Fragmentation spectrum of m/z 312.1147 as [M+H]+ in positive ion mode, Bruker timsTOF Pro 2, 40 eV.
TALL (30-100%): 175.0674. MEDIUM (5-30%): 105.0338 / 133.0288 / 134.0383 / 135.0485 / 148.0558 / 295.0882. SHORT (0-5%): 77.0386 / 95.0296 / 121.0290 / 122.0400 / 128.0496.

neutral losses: H3N (ammonia) to 295.0882
formula: C17H14FN3O2
smiles: NC(=O)c1ccccc1OCc1ccn(-c2cccc(F)c2)n1
name: 2-{[1-(3-fluorophenyl)-1H-pyrazol-3-yl]methoxy}benzamide
